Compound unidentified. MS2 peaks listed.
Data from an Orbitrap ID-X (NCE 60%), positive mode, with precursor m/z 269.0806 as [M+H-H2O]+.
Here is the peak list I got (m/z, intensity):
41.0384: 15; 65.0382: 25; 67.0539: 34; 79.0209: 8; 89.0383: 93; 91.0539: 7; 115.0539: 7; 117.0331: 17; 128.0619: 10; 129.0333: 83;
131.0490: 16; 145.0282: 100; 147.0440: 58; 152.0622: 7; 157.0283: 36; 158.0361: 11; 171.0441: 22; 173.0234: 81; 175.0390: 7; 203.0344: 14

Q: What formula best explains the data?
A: C16H14O5
Q: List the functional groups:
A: benzene ring; furan; epoxide
Q: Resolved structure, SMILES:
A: CC1(C)OC1COc1c2occc2cc2ccc(=O)oc12
Q: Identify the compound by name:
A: Heraclenin
